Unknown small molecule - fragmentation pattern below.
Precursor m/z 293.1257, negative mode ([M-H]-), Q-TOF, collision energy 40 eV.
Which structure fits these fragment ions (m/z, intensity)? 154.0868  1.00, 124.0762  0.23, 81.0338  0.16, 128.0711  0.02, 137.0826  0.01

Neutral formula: C13H18N4O4. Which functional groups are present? carboxylic acid, amide. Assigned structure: O=C(C1CC(C)CO1)N1Cc2nnc(C)n2CC1C(=O)O.
